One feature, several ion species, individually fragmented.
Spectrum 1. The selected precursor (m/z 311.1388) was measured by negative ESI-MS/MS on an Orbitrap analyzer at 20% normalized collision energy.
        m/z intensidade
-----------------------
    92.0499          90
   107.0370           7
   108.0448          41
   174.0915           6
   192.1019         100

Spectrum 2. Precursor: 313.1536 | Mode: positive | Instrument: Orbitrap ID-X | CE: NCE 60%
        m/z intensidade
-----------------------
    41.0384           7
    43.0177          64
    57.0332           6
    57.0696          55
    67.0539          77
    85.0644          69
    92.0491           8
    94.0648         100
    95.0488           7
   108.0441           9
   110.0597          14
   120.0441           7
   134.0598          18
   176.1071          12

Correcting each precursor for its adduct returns 312.1461 from 311.1388 as [M-H]-, 312.1463 from 313.1536 as [M+H]+.
FORMULA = C18H20N2O3
FRAGMENTS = from the [M+H]+ precursor, 94.0648 C6H8N+, 85.0644 C5H9O+, 67.0539 C5H7+, 57.0696 C4H9+, 43.0177 C2H3O+
SMILES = O=C(Nc1ccccc1)Nc1ccccc1OCC1CCCO1
